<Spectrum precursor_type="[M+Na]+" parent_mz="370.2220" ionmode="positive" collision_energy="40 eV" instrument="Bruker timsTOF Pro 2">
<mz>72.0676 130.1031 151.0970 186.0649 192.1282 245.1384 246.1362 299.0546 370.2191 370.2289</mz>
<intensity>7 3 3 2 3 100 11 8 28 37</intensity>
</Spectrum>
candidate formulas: C18H29N5O2 (+1.9 ppm), C13H29F4N5O (+5.6 ppm), C13H27F2N9 (-8.6 ppm), C16H28F3N5 (+8.9 ppm); 14 CHNOPSFCl formulas within 10 ppm
formula: C18H29N5O2
fragments: 246.1362 C12H16N5O+; 245.1384 C11H18N4NaO+; 72.0676 C3H8N2+
smiles: CC(C)n1ccc(C(=O)N2CCN(C(=O)NC3CCCCC3)CC2)n1
